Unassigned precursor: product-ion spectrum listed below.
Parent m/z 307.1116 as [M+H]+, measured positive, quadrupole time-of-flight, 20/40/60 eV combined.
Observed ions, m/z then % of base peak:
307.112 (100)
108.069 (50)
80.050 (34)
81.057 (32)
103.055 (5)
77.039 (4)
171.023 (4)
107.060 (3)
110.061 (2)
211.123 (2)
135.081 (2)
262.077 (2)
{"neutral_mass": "306.1038", "precursor_ion": "C15H19N2O3S+", "fragments": "108.069 C6H8N2+, 107.060 C6H7N2+, 103.055 C8H7+, 80.050 C5H6N+, 77.039 C6H5+", "diagnostic_ions": "77.039 = phenyl", "formula": "C15H18N2O3S", "rdbe": "8", "groups": "methoxy, aniline nitrogen, sulfonamide, benzene ring, pyridine", "name": "4-(2-methoxyethyl)-N-(2-methylpyridin-4-yl)benzene-1-sulfonamide", "smiles": "COCCc1ccc(S(=O)(=O)Nc2ccnc(C)c2)cc1"}
